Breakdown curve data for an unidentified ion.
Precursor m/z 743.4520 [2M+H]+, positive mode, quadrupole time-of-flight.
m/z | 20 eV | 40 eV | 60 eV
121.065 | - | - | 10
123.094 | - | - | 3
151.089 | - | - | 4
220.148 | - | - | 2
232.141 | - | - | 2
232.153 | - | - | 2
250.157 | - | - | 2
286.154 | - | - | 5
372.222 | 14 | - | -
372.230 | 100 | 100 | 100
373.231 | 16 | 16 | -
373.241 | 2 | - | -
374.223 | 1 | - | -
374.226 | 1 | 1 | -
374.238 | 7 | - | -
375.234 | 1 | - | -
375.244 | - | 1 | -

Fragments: 121.065 C8H9O+
Formula: C21H29N3O3
Smiles: COc1ccc(CN(C(=O)c2ccnc(N(C)C)c2)C(CO)C(C)C)cc1
